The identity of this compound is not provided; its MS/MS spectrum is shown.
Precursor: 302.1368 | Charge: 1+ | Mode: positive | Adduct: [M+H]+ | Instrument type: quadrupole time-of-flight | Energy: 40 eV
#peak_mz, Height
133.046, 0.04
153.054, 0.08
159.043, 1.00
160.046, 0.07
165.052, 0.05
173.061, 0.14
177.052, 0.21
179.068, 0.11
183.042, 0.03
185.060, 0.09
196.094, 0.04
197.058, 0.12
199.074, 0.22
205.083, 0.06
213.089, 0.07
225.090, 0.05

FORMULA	C15H18F3NO2
SMILES	O=C(C)NCC1(c2cccc(C(F)(F)F)c2)CCOCC1
